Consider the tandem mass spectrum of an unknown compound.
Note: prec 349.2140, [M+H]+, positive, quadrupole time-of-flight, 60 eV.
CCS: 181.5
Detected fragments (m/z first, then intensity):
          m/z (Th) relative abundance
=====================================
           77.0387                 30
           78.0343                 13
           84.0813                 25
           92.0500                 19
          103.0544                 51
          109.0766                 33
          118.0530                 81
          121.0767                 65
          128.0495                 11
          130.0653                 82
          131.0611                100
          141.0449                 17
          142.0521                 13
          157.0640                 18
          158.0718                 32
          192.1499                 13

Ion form [M+H]+; neutral M computed as 349.2140 - 1.0073 = 348.2067.
32 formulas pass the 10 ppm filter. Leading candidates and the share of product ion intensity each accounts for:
C20H24N6 +1.4 ppm, 100%
C17H25FN6O -1.9 ppm, 100%
C19H29ClN4 -3.9 ppm, 97%
C17H28N6S -8.3 ppm, 100%
Result: C20H24N6 (+1.4 ppm, RDBE 12). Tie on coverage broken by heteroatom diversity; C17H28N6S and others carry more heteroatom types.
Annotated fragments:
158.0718 C9H8N3+, loss of C11H17N3
131.0611 C8H7N2+, loss of C12H18N4
130.0653 C9H8N+, loss of C11H17N5
121.0767 C7H9N2+, loss of C13H16N4
118.0530 C7H6N2+, loss of C13H19N4
109.0766 C6H9N2+, loss of C14H16N4
92.0500 C6H6N+, loss of C14H19N5
84.0813 C5H10N+, loss of C15H15N5
77.0387 C6H5+, loss of C14H20N6
Substructures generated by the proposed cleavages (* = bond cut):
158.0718 *Cc1c[nH]nc1-c1cccnc1
131.0611 *C(*)CNc1cc(C)ccn1
121.0767 *CNc1cc(C)ccn1
109.0766 *Nc1cc(C)ccn1
Which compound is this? 4-methyl-N-[(1-{[3-(pyridin-3-yl)-1H-pyrazol-4-yl]methyl}pyrrolidin-3-yl)methyl]pyridin-2-amine, C20H24N6, SMILES Cc1ccnc(NCC2CCN(Cc3c[nH]nc3-c3cccnc3)C2)c1.
